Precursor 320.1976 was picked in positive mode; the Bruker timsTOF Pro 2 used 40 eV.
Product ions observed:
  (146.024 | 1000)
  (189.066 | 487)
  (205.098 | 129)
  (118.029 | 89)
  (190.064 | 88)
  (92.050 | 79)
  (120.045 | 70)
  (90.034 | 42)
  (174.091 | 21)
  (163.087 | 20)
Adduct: [M+H]+
Neutral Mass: 319.1896
Precursor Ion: C17H26N3O3+
Fragments: 205.098 C11H13N2O2+, 189.066 C10H9N2O2+, 146.024 C8H4NO2+, 118.029 C7H4NO+, 92.050 C6H6N+
Formula: C17H25N3O3
Rdbe: 7
Groups: amide; urea; benzene ring; morpholine
Smiles: CC(C)NC(=O)Nc1cccc(C(=O)N2CCOCC2(C)C)c1
Name: 1-[3-(3,3-dimethylmorpholine-4-carbonyl)phenyl]-3-(propan-2-yl)urea
